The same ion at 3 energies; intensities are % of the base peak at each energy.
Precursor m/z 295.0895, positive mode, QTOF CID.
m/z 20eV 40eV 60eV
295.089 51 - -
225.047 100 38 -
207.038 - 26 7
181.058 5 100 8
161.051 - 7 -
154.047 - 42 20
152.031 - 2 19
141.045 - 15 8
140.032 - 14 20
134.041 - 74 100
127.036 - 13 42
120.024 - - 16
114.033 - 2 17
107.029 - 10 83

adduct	[M+H]+
fragments	225.047 C10H7F2N2O2+; 207.038 C10H5F2N2O+; 181.058 C9H7F2N2+; 141.045 C9H5N2+
formula	C14H12F2N2O3
smiles	O=C(OC1CCOC1)c1c[nH]nc1-c1c(F)cccc1F
